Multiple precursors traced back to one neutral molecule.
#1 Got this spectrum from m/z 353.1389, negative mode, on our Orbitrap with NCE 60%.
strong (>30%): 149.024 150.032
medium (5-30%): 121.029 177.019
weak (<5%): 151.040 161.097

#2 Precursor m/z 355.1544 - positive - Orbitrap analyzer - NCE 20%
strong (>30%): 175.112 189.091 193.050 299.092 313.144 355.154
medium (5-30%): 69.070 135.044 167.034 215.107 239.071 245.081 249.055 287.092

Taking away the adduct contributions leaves 354.1462 from 353.1389 as [M-H]-; 354.1471 from 355.1544 as [M+H]+.
{"formula": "C21H22O5", "fragments": "from the [M-H]- precursor, 177.019 C9H5O4-; 161.097 C11H13O-; 150.032 C8H6O3-; 149.024 C8H5O3-; 121.029 C7H5O2-", "smiles": "COc1c(C=CC(=O)c2ccc(O)c(CC=C(C)C)c2)ccc(O)c1O", "name": "Licochalcone D", "main_genus": "Glycyrrhiza"}
